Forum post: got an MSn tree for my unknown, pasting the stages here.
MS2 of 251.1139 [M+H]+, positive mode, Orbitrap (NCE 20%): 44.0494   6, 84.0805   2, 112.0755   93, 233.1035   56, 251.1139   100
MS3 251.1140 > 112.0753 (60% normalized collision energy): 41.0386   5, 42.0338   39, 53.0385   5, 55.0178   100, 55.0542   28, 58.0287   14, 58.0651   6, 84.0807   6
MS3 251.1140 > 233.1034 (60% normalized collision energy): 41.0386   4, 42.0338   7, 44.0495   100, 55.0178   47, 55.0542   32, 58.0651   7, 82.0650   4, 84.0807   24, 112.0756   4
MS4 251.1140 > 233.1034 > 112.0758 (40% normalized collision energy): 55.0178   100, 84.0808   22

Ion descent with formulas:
C11H15N4O3+ -(C5H5N3O2)-> C6H10NO+
C11H15N4O3+ -(H2O)-> C11H13N4O2+ -(C5H3N3O)-> C6H10NO+
- Proposed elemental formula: C11H14N4O3
- SMILES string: CN1CCC(CNC(=O)c2cc(=O)[nH]cn2)C1=O
